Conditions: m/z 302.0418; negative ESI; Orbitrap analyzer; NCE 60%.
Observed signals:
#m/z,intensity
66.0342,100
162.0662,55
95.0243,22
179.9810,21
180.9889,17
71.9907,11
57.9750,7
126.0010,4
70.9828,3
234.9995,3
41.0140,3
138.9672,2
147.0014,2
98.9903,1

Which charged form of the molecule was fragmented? [M-H]-. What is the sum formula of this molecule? C14H13N3OS2. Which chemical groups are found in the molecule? amide, thiophene, thiazole. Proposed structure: n1c(-c2cccs2)csc1NC(=O)CCn1cccc1.
